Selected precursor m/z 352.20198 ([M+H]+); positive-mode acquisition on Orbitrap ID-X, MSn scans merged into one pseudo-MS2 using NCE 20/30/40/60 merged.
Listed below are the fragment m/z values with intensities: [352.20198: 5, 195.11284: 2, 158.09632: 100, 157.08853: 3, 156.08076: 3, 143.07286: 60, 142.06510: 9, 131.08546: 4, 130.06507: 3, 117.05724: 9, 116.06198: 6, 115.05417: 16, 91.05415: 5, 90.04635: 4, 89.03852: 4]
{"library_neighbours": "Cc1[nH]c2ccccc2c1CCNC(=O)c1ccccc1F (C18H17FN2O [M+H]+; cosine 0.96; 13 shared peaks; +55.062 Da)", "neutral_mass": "351.1947", "formula": "C21H25N3O2", "fragments": "158.09632 C11H12N+; 143.07286 C10H9N+; 142.06510 C10H8N+; 117.05724 C8H7N+; 116.06198 C9H8+; 115.05417 C9H7+; 91.05415 C7H7+; 89.03852 C7H5+", "diagnostic_ions": "130.06507 = indolylmethyl (quinolinium)", "groups": "imide, urea, benzene ring, indole, pyrrolidine", "smiles": "Cc1cccc2c(CCN3C(=O)C4CC5CCCCC5N4C3=O)c[nH]c12"}
